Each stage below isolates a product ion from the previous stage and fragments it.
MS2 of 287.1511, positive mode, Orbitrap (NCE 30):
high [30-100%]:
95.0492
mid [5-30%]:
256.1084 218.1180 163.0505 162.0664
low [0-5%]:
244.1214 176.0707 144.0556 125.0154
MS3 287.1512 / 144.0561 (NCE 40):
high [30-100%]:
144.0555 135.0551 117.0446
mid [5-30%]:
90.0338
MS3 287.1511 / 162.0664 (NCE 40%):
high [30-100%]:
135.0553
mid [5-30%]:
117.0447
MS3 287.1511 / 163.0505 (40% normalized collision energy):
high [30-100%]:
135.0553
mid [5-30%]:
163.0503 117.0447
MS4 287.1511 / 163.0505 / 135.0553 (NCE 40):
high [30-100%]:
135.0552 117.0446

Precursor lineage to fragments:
C15H19N4O2+, minus C7H13NO2 gives C8H6N3+
C15H19N4O2+, minus C7H11NO gives C8H8N3O+
ADDUCT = [M+H]+
FORMULA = C15H18N4O2
SMILES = C1CC(NC(=O)c2ccc3[nH]ccc3n2)C(C(=O)NC)C1
